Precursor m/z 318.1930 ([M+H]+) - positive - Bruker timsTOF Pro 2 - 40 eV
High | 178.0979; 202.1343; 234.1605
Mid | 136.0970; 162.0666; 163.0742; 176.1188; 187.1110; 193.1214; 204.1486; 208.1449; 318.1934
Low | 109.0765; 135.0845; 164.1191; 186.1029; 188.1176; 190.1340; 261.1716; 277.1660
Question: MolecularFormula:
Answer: C16H23N5O2
Question: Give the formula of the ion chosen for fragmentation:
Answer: C16H24N5O2+
Question: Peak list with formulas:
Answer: 234.1605 C13H20N3O+, 208.1449 C11H18N3O+, 204.1486 C12H18N3+, 202.1343 C12H16N3+, 178.0979 C9H12N3O+, 176.1188 C10H14N3+, 164.1191 C9H14N3+, 162.0666 C8H8N3O+
Question: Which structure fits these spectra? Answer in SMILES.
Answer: COC1CC(c2nnc(C)o2)N(c2cc(C)nc(C(C)C)n2)C1
Question: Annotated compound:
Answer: 4-[(2R,4S)-4-methoxy-2-(5-methyl-1,3,4-oxadiazol-2-yl)pyrrolidin-1-yl]-6-methyl-2-(propan-2-yl)pyrimidine
